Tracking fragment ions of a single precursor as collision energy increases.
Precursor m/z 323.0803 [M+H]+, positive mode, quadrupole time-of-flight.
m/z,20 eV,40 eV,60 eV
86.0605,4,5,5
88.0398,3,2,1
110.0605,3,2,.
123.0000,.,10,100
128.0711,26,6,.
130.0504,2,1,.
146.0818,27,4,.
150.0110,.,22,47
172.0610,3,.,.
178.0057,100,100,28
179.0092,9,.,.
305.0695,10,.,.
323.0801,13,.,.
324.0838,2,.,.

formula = C15H15ClN2O4
smiles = O=C(O)CC1CN(C(=O)c2cc3cc(Cl)ccc3[nH]2)CCO1
